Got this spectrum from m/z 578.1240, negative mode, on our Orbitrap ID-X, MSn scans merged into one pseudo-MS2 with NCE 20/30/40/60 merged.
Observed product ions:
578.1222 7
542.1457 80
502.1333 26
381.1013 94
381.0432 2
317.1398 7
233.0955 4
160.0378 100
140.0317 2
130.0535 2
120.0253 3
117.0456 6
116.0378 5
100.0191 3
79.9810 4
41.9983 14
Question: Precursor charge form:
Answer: [M+Cl]-
Question: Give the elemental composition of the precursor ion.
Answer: C26H24ClF3N5O3S-
Question: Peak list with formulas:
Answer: 542.1457 C26H23F3N5O3S-, 160.0378 C7H5F3N-, 117.0456 C7H5N2-, 100.0191 C7H2N-, 79.9810 H2NO2S-, 41.9983 CNO-
Question: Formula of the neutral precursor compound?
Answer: C26H24F3N5O3S
Question: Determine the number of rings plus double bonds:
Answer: 16
Question: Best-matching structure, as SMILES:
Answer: NS(=O)(=O)c1ccc(-n2nc(CCCNC(=O)Nc3ccc(C(F)(F)F)cc3)cc2-c2ccccc2)cc1
Question: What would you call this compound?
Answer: PTUPB
